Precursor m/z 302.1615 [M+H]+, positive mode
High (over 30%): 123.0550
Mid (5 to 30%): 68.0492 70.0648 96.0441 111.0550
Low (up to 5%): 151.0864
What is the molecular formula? C15H19N5O2
Exercise: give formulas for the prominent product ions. 151.0864 C8H11N2O+, 123.0550 C6H7N2O+, 111.0550 C5H7N2O+, 96.0441 C5H6NO+, 70.0648 C4H8N+, 68.0492 C4H6N+
SMILES: Cc1ccc(OC2CCN(C(=O)c3c(C)n[nH]c3C)C2)nn1
Instrument: Orbitrap ID-X
Energy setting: 60% (normalized)
